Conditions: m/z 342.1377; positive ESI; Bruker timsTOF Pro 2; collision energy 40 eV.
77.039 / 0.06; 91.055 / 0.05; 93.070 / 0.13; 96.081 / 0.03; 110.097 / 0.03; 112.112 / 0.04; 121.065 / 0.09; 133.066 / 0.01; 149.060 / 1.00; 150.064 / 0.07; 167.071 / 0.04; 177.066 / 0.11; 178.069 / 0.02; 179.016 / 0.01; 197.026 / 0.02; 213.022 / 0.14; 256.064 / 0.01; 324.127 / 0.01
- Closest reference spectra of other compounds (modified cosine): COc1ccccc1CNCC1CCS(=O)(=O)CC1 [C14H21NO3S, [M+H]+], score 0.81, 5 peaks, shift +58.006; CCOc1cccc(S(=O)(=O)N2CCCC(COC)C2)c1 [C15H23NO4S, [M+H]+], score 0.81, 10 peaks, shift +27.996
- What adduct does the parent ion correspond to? [M+H]+
- Monoisotopic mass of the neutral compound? 341.1297
- Neutral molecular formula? C16H23NO5S
- Annotated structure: Cc1cc(S(=O)(=O)N2CCCC(C(C)O)C2)cc(C(=O)O)c1C
